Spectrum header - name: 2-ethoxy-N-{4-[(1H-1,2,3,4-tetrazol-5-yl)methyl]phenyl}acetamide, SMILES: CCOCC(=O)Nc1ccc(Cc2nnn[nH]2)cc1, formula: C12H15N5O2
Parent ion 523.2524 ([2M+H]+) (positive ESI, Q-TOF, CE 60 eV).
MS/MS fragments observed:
(118.065 100) C8H8N+
(192.103 29) C11H14NO2+
(164.108 6) C10H14NO+
(146.061 4) C9H8NO+
(122.095 3) C8H12N+
(146.073 3)
(98.097 3)
Ion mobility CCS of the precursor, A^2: 224.7
